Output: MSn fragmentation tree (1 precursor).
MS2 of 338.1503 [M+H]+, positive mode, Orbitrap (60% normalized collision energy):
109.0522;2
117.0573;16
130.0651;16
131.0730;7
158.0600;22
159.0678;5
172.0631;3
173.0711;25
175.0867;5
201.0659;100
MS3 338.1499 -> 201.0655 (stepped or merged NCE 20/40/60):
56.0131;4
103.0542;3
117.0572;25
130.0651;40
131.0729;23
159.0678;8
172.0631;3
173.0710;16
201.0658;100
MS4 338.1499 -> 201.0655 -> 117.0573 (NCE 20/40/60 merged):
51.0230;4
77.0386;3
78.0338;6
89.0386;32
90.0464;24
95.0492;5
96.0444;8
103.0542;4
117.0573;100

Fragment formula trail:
C19H20N3O3+ -(C8H11NO)-> C11H9N2O2+ -(C3H2NO2)-> C8H7N+
Question: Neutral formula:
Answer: C19H19N3O3
Question: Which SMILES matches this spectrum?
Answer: CCOc1ccccc1NC(=O)NCc1ccc(-c2ccco2)nc1
